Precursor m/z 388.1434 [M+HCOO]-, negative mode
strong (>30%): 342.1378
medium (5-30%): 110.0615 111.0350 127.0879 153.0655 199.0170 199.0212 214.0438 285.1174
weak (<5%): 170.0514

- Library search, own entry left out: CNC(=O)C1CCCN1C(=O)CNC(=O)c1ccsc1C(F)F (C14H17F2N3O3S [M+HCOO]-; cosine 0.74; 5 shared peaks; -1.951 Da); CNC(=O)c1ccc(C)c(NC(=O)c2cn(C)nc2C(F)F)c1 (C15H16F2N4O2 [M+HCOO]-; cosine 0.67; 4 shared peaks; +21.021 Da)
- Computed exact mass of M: 343.1456
- Formula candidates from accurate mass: C14H19F2N5O3 (-1.2 ppm), C13H23F2NO7 (+2.7 ppm), C18H27Cl2NO (-5.2 ppm), C13H24ClF2N3O3 (-6.5 ppm); 50 CHNOPSFCl formulas within 10 ppm
- State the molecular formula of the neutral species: C14H19F2N5O3
- Fragmentation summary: 342.1378 C14H18F2N5O3-, 153.0655 C7H9N2O2-, 111.0350 C5H4FN2-
- Any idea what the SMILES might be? CNC(=O)C1CCCN1C(=O)CNC(=O)c1cc(C(F)F)n(C)n1
- What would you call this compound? 5-(difluoromethyl)-1-methyl-N-{2-[2-(methylcarbamoyl)pyrrolidin-1-yl]-2-oxoethyl}-1H-pyrazole-3-carboxamide
- Which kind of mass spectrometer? Bruker timsTOF Pro 2
- Energy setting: 20/40/60 eV combined
- Collision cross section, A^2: 187.3
